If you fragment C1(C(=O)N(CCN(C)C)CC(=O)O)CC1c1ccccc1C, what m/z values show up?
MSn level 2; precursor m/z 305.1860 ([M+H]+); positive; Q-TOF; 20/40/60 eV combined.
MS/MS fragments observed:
(91.055;18) C7H7+,
(115.055;15) C9H7+,
(131.086;26) C10H11+,
(141.070;15) C11H9+,
(144.057;18) C10H8O+,
(260.129;100) C15H18NO3+,
(305.187;15) C17H25N2O3+
CCS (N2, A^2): 175.4
